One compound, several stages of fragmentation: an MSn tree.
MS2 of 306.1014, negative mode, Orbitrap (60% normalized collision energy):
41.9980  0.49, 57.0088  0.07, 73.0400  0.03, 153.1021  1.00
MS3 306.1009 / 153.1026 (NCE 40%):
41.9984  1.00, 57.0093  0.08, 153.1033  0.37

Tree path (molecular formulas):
C15H17ClN3O2-, minus C7H4ClNO gives C8H13N2O-
adduct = [M-H]-
formula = C15H18ClN3O2
class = Benzene and substituted derivatives / N-phenylureas
name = 2-(bicyclo[4.1.0]hept-7-ylcarbonyl)-N-(4-chlorophenyl)hydrazinecarboxamide
smiles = O=C(NNC(=O)C1C2CCCCC21)Nc1ccc(Cl)cc1
